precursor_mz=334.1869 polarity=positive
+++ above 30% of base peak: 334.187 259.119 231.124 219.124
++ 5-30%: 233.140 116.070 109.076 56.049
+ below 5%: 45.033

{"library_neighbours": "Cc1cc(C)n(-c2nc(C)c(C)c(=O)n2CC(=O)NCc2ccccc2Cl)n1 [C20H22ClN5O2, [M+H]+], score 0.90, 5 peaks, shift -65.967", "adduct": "[M+H]+", "neutral_mass": "333.1801", "candidate_formulas": "C11H24ClN9O (+1.2 ppm), C16H23N5O3 (-1.4 ppm), C8H25ClFN9O2 (-2.3 ppm), C13H24FN5O4 (-4.8 ppm); 13 CHNOPSFCl formulas within 5 ppm", "formula": "C16H23N5O3", "precursor_ion": "C16H24N5O3+", "fragments": "259.119 C13H15N4O2+; 231.124 C12H15N4O+; 219.124 C11H15N4O+; 109.076 C6H9N2+; 56.049 C3H6N+", "groups": "amide, methoxy, pyrazole, pyrimidine", "smiles": "c1(=O)cc(CC)nc(-n2nc(C)cc2C)n1CC(=O)NCCOC", "instrument": "Orbitrap ID-X", "collision_energy": "30% (normalized)"}
